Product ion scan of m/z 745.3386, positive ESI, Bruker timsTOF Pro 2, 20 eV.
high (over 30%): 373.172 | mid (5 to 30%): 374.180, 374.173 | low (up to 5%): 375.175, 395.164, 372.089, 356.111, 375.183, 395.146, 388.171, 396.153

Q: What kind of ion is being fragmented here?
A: [2M+H]+
Q: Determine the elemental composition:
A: C21H22F2N2O2
Q: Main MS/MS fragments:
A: 373.172 C21H23F2N2O2+
